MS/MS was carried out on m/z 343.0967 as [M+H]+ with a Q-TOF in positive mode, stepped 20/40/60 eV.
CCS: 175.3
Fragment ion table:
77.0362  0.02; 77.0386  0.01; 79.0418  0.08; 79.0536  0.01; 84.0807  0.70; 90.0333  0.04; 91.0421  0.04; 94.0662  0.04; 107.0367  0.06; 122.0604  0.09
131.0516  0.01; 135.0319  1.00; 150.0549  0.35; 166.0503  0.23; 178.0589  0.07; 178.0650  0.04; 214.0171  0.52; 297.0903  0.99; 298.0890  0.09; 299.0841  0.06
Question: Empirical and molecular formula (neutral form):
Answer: C14H18N2O6S
Question: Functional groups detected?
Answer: carboxylic acid; methoxy; sulfonamide; carbamate; benzene ring; piperidine
Question: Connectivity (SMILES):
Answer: COC(=O)Nc1ccc(S(=O)(=O)N2CCCCC2C(=O)O)cc1
